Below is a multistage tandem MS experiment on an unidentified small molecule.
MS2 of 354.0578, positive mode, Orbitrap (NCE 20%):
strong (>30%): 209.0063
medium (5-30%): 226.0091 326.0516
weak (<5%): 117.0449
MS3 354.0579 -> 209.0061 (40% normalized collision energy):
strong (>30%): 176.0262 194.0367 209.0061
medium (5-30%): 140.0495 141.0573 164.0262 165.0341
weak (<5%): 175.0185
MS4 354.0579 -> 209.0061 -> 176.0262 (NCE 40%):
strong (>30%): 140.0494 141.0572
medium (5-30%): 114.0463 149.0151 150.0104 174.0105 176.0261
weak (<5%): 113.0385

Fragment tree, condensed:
C17H13ClN5S+ -(C7H5N4)-> C10H8ClNS+ -(HS)-> C10H7ClN+
Q: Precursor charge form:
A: [M+H]+
Q: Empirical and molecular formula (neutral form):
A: C17H12ClN5S
Q: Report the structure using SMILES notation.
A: Cc1cc(Sc2nnnn2-c2ccccc2)nc2ccc(Cl)cc12
